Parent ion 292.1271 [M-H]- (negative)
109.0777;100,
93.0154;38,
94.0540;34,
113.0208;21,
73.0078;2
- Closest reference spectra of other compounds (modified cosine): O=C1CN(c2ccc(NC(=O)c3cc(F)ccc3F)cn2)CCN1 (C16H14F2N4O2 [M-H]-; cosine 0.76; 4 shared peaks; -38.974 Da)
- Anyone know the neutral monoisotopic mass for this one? 293.1340
- Based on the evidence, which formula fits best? C15H17F2N3O
- Interpreted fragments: 113.0208 C6H3F2-, 94.0540 C5H6N2-
- Any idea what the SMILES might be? CC(C)c1nccn1CC(=O)NCc1cc(F)cc(F)c1
- Instrument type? Bruker timsTOF Pro 2
- CE: 60 eV
- CCS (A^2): 169.5
